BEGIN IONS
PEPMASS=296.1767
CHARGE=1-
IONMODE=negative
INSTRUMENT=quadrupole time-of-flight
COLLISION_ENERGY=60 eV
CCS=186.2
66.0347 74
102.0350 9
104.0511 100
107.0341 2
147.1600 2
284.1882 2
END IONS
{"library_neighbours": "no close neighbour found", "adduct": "[M-H]-", "formula": "C18H23N3O", "smiles": "CC1CCCCN1Cc1ccc(NC(=O)c2cc[nH]c2)cc1", "name": "N-{4-[(2-methylpiperidin-1-yl)methyl]phenyl}-1H-pyrrole-3-carboxamide"}
